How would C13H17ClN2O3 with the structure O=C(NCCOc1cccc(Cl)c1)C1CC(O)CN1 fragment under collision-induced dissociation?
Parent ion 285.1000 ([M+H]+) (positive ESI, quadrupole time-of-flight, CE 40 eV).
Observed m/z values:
less abundant (5-30%) at m/z 68.051.
abundant (above 30% of base peak) at m/z 86.061.
